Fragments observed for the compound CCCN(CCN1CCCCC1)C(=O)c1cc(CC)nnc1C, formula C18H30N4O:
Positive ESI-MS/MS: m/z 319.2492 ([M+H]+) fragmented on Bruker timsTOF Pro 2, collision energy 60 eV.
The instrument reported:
|mz|RelativeIntensity|label|
|:-:|:-:|:-:|
|77.039|100||
|91.055|83||
|93.045|24|C5H5N2+|
|107.061|15|C6H7N2+|
|121.077|63|C7H9N2+|
|122.085|54|C7H10N2+|
|137.108|15|C8H13N2+|
|147.093|18|C9H11N2+|
|148.088|16|C8H10N3+|
|149.072|40|C8H9N2O+|
|164.119|20|C9H14N3+|
|192.114|95|C10H14N3O+|
